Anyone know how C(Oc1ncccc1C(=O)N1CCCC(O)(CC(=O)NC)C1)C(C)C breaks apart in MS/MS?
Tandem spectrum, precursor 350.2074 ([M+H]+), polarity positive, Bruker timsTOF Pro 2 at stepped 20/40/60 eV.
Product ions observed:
122.024	100	C6H4NO2+
276.135	42	C14H18N3O3+
155.119	34	C8H15N2O+
294.145	33	C14H20N3O4+
96.081	23	C6H10N+
94.029	22	C5H4NO+
138.092	11	C8H12NO+
350.208	9	C18H28N3O4+
178.087	7	C10H12NO2+
124.076	5	C7H10NO+
151.051	4	C7H7N2O2+
245.093	4	C13H13N2O3+
CCS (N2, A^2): 182.3
